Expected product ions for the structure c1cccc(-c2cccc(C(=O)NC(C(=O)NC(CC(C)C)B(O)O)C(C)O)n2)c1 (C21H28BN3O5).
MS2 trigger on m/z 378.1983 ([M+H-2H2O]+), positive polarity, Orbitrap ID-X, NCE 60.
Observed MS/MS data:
71.085 16 C5H11+
118.041 8
119.045 3
150.054 4
154.065 29 C11H8N+
172.076 100
181.076 9 C12H9N2+
